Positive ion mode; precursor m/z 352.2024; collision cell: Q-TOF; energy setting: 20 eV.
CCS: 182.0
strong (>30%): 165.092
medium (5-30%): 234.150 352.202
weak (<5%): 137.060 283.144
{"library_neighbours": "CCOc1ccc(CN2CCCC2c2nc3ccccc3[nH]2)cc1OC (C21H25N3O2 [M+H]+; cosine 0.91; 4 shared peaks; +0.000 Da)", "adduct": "[M+H]+", "neutral_mass": "351.1947", "candidate_formulas": "C21H25N3O2 (+1.3 ppm), C15H31Cl2N5 (-1.5 ppm), C16H25F4N3O (+5.0 ppm), C15H30ClN3O4 (+7.5 ppm), C16H23F2N7 (-9.0 ppm); 32 CHNOPSFCl formulas within 10 ppm", "formula": "C21H25N3O2", "fragments": "234.150 C14H20NO2+, 165.092 C10H13O2+", "groups": "methoxy, tertiary amine, benzene ring, pyrrolidine, imidazole", "smiles": "CCOc1cc(CN2CCCC2c2nc3ccccc3[nH]2)ccc1OC", "name": "2-{1-[(3-ethoxy-4-methoxyphenyl)methyl]pyrrolidin-2-yl}-1H-1,3-benzodiazole"}
